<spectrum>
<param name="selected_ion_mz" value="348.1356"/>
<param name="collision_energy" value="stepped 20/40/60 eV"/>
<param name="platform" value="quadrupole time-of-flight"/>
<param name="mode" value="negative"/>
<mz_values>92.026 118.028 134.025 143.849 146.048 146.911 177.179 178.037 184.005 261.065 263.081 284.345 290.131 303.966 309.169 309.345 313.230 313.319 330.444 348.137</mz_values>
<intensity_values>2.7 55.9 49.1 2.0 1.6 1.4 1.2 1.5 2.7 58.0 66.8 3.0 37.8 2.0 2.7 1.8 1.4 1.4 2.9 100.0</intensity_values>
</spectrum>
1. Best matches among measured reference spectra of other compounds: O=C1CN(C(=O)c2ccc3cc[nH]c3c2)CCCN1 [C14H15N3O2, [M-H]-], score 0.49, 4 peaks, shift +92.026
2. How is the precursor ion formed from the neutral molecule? [M-H]-
3. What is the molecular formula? C20H19N3O3
4. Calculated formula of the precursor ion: C20H18N3O3-
5. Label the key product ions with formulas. 290.131 C18H16N3O-; 263.081 C16H11N2O2-; 261.065 C16H9N2O2-; 134.025 C7H4NO2-
6. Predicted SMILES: CCNC(=O)COc1cccc(NC(=O)c2ccc3ncccc3c2)c1
